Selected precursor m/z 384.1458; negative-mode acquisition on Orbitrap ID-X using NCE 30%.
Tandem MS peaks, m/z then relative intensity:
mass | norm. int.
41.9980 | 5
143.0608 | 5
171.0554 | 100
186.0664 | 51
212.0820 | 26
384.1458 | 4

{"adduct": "[M-H]-", "formula": "C22H19N5O2", "precursor_ion": "C22H18N5O2-", "fragments": "212.0820 C12H10N3O-, 186.0664 C10H8N3O-, 171.0554 C10H7N2O-, 143.0608 C9H7N2-, 41.9980 CNO-", "groups": "amide; benzene ring; pyrazole", "smiles": "O=C(NCCn1nc(-c2ccccc2)ccc1=O)c1cc(-c2ccccc2)n[nH]1"}
